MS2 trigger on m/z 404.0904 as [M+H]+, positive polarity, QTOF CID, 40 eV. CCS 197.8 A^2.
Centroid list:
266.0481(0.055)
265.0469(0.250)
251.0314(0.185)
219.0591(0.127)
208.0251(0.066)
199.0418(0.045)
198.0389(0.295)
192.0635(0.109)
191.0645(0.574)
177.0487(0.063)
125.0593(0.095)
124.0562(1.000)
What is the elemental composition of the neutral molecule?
C19H18FN3O2S2
Please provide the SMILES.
O=C(CSCc1nc2sc3c(c2c(=O)[nH]1)CCCC3)Nc1ccc(F)cc1
